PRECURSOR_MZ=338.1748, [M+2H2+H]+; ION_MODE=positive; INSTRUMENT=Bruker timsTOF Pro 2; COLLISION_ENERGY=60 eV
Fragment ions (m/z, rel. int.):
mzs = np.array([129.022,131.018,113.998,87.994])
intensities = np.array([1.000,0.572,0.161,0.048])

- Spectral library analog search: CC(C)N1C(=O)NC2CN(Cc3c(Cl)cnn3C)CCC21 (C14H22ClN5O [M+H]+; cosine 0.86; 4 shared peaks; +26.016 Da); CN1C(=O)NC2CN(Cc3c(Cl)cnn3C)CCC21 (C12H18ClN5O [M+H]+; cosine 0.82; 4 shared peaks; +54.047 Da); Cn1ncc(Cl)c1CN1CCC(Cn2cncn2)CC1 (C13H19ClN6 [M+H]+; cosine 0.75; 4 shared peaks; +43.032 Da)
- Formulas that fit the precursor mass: C16H20ClN5O (+1.8 ppm), C11H20ClF4N5 (+5.7 ppm), C11H17F6N5 (-7.8 ppm), C10H25Cl2N5O3 (+8.3 ppm), C17H23N3S2 (+8.7 ppm); 54 CHNOPSFCl formulas within 10 ppm
- Molecular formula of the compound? C16H20ClN5O
- SMILES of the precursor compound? CN1C(=O)CC(CNCc2c(Cl)cnn2C)C1c1cccnc1
